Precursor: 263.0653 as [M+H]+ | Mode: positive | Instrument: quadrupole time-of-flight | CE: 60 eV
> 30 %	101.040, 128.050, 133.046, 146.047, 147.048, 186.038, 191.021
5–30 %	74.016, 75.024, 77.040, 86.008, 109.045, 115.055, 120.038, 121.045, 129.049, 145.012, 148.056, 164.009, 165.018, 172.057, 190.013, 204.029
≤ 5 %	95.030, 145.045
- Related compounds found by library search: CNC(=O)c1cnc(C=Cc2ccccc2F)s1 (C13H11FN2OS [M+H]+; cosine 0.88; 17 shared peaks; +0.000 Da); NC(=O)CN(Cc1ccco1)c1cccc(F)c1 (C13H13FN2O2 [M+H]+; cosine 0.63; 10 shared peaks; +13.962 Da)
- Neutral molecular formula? C13H11FN2OS
- Precursor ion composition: C13H12FN2OS+
- Diagnostic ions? 109.045 = fluorobenzyl
- Which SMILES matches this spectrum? CNC(=O)c1cnc(C=Cc2ccc(F)cc2)s1
